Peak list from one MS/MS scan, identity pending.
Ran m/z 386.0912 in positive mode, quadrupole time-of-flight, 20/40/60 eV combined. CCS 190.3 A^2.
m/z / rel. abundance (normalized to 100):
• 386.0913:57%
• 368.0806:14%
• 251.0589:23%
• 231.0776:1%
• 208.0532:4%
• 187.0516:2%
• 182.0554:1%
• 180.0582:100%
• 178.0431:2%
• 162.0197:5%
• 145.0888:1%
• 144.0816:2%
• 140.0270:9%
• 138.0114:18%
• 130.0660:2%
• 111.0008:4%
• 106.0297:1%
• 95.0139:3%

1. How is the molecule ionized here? [M+H]+
2. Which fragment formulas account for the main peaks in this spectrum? 368.0806 C19H15ClN3O3+, 251.0589 C12H12ClN2O2+, 208.0532 C11H11ClNO+, 180.0582 C10H11ClN+, 162.0197 C8H4NO3+, 140.0270 C7H7ClN+, 138.0114 C7H5ClN+, 111.0008 C6H4Cl+
3. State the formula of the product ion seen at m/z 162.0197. C8H4NO3+
4. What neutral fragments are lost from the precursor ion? H2O (water) to 368.0806
5. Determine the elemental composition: C19H16ClN3O4
6. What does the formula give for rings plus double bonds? 13
7. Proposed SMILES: O=C(NC1CCCN(c2ccccc2Cl)C1=O)c1cc(-c2ccco2)on1
8. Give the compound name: N-[1-(2-chlorophenyl)-2-oxopiperidin-3-yl]-5-(furan-2-yl)-1,2-oxazole-3-carboxamide
